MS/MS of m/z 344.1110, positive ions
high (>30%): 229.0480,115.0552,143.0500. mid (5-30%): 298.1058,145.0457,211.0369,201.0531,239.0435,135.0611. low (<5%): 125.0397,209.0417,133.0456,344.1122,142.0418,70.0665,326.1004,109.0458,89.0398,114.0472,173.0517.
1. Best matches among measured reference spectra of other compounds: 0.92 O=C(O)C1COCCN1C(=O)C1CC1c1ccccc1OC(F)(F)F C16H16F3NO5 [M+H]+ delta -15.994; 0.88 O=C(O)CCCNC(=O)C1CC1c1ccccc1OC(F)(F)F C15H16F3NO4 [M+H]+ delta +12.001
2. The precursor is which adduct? [M+H]+
3. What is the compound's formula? C16H16F3NO4
4. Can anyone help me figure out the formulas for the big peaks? 298.1058 C15H15F3NO2+, 229.0480 C11H8F3O2+, 211.0369 C11H6F3O+, 201.0531 C10H8F3O+, 145.0457 C7H7F2O+, 125.0397 C7H6FO+
5. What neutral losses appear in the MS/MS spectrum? CH2O2 (formic acid (or H2O + CO)) to 298.1058
6. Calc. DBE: 8
7. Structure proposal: O=C(NC1(C(=O)O)CCC1)C1CC1c1ccccc1OC(F)(F)F
8. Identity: 1-{2-[2-(trifluoromethoxy)phenyl]cyclopropaneamido}cyclobutane-1-carboxylic acid
9. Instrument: Bruker timsTOF Pro 2
10. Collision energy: stepped 20/40/60 eV
11. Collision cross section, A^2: 169.2
